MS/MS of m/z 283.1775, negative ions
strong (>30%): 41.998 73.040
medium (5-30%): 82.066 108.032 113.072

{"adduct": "[M-H]-", "neutral_mass": "284.1848", "formula": "C13H24N4O3", "diagnostic_ions": "41.998 = cyanate", "smiles": "CC(C)CC(NC(=O)C1CCCN1)C(=O)NCC(N)=O", "name": "Melanostatin", "reported_from": "Streptomyces clavifer", "instrument": "Orbitrap ID-X", "collision_energy": "60% (normalized)"}
